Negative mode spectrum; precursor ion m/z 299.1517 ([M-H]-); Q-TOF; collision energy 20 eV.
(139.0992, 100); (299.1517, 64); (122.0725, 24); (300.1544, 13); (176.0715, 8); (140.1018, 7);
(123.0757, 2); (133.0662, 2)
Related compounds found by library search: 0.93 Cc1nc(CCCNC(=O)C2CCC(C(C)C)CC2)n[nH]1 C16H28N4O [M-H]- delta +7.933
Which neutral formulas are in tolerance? C16H20N4O2 (+1.2 ppm), C8H24N6O4S (+3.3 ppm), C8H25ClN8S (-7.2 ppm); 25 CHNOPSFCl formulas within 10 ppm
What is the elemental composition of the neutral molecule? C16H20N4O2
Structure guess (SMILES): [nH]1nc(C)nc1C(CC)NC(=O)C1CCOc2ccccc21
Which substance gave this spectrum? N-[1-(3-methyl-1H-1,2,4-triazol-5-yl)propyl]-3,4-dihydro-2H-1-benzopyran-4-carboxamide
